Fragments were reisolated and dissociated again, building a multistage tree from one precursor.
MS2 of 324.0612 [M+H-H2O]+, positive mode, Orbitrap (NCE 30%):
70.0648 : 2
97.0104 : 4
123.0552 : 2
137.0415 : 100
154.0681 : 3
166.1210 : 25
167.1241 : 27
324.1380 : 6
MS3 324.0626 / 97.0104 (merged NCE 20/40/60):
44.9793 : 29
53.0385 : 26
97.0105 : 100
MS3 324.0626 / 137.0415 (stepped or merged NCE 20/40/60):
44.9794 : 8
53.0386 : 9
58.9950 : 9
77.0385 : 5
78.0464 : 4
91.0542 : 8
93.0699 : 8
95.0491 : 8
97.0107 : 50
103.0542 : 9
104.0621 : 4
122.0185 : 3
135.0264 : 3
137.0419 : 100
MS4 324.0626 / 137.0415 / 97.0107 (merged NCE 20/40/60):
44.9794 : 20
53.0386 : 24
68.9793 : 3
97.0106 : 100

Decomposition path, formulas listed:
C16H16ClFNOS+, minus C11H11ClFNO gives C5H5S+
C16H16ClFNOS+, minus C8H7ClFNO gives C8H9S+, minus C3H4 gives C5H5S+
Proposed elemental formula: C16H17ClFNO2S. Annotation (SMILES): CC(O)(CNC(=O)Cc1c(F)cccc1Cl)Cc1ccsc1.
